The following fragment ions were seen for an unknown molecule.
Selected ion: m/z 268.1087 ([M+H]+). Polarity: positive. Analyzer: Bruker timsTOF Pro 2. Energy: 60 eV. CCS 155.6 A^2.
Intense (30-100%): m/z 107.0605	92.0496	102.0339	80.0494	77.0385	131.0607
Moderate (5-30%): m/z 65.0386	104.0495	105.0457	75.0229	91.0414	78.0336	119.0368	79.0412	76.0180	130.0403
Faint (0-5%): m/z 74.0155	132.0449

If [M+H]+ is correct, the neutral compound is 268.1087 - 1.0073 = 267.1014 Da.
Taking C15H13N3O2 from the 19 candidates at 10 ppm (+2.4 ppm error, RDBE 11).
Fragment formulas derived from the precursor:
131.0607 C8H7N2+, loss of C7H7NO2
107.0605 C6H7N2+, loss of C9H7NO2
102.0339 C7H4N+, loss of C8H10N2O2
92.0496 C6H6N+, loss of C9H8N2O2
80.0494 C5H6N+, loss of C10H8N2O2
77.0385 C6H5+, loss of C9H9N3O2; phenyl
65.0386 C5H5+, loss of C10H9N3O2
Identified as N(Cc1ccccn1)C(=O)COc1ccccc1C#N (molecular formula C15H13N3O2).
